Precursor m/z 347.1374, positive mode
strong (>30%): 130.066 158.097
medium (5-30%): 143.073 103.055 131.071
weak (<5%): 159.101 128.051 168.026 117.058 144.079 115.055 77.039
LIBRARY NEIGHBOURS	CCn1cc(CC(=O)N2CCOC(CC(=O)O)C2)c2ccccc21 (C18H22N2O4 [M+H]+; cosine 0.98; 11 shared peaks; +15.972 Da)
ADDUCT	[M+H]+
CANDIDATE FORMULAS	C19H17F3N2O (+2.4 ppm), C9H18F4N8S (-2.9 ppm), C12H20FN6O3P (-5.0 ppm); 75 CHNOPSFCl formulas within 10 ppm
FORMULA	C19H17F3N2O
PRECURSOR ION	C19H18F3N2O+
DIAGNOSTIC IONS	130.066 = indolylmethyl (quinolinium); 77.039 = phenyl
SMILES	CCn1cc(CC(=O)Nc2ccccc2C(F)(F)F)c2ccccc21
INSTRUMENT	Bruker timsTOF Pro 2
COLLISION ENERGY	60 eV
CCS	173.3
